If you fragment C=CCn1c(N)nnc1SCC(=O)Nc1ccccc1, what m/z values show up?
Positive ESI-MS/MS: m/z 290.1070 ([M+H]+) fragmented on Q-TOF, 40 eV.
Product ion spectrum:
m_z = np.array([169.055,127.008,106.065,128.015,129.023,135.067,155.039,113.017,132.045,110.072,70.040,83.060,197.049,93.058,141.024,104.050,85.051,123.067,97.051,87.002])
intensity = np.array([100,47,42,42,42,34,21,21,20,19,19,17,16,13,11,9,8,8,7,7])
Ion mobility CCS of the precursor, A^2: 167.4
